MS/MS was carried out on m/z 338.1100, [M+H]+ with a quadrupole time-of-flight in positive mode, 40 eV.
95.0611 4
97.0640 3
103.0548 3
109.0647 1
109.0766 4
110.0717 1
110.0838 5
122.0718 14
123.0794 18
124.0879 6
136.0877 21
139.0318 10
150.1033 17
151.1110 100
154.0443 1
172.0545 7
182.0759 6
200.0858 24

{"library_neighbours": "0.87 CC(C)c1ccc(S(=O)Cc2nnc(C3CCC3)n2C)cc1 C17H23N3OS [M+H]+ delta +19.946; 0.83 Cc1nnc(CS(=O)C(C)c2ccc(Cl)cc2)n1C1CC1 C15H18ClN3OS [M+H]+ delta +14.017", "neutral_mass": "337.1016", "formula": "C16H20ClN3OS", "smiles": "CC(c1ccc(Cl)cc1)S(=O)Cc1nnc(C2CCC2)n1C", "name": "3-{[1-(4-chlorophenyl)ethanesulfinyl]methyl}-5-cyclobutyl-4-methyl-4H-1,2,4-triazole"}
